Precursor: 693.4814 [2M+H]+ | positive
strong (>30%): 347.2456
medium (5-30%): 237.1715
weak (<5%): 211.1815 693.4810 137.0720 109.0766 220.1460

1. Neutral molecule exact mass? 346.2369
2. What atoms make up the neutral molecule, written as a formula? C19H30N4O2
3. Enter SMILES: c1(CC(=O)N2CCC(NC(=O)C3CCCCC3)CC2)c(C)n[nH]c1C
4. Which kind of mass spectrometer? Bruker timsTOF Pro 2
5. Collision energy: stepped 20/40/60 eV
6. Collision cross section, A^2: 272.3
